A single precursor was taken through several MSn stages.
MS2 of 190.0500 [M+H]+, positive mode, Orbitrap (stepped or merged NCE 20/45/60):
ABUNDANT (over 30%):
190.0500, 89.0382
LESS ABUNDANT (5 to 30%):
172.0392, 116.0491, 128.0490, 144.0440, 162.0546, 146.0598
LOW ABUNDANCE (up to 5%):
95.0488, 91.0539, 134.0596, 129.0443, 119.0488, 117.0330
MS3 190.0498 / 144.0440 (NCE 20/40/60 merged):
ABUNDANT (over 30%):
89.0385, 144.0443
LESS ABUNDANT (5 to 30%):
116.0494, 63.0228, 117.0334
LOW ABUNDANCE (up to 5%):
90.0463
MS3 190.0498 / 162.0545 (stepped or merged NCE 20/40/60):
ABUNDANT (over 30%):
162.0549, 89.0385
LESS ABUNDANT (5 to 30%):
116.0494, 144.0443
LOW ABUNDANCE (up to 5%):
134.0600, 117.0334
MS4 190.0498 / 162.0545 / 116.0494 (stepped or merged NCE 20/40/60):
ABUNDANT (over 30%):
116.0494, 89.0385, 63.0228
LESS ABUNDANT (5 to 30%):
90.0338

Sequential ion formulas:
C10H8NO3+, minus CH2O2 gives C9H6NO+
C10H8NO3+, minus CO gives C9H8NO2+, minus CH2O2 gives C8H6N+
1. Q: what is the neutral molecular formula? C10H7NO3
2. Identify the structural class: Organoheterocyclic compounds / Isoquinolines and derivatives
3. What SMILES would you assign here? O=C(O)c1c[nH]c(=O)c2ccccc12
